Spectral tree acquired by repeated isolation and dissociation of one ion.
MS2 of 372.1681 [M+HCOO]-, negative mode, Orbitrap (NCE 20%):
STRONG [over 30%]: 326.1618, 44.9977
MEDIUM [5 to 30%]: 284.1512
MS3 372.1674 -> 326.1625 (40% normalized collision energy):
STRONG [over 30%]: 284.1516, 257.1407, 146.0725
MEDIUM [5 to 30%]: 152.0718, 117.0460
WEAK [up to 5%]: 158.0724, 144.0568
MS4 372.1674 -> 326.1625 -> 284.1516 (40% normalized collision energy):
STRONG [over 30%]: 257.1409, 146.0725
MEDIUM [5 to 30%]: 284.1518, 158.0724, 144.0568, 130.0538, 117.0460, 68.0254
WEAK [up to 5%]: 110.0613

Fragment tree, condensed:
C18H22N5O4- -(CH2O2)-> C17H20N5O2- -(C2H2O)-> C15H18N5O-
formula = C17H21N5O2
smiles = CC(=O)N1CCCCC1C(=O)NCc1cccc(-n2cncn2)c1
